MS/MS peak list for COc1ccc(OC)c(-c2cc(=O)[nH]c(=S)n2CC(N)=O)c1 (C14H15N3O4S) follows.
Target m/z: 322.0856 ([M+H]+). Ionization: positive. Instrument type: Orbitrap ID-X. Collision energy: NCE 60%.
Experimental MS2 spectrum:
# dominant (30-100%)
121.0650 / 151.0757
# intermediate (5-30%)
91.0543 / 123.0806 / 139.0756 / 159.0682 / 190.0868 / 203.0582 / 218.0817 / 231.0230 / 246.0464
# minor (0-5%)
245.0386
